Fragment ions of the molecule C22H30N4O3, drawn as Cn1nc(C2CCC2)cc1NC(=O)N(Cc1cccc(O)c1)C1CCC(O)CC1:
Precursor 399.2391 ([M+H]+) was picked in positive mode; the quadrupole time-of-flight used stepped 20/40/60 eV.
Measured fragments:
> 30 %:
399.239	178.099	150.067
5–30 %:
222.150	107.050
≤ 5 %:
124.085
Collision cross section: 207.9
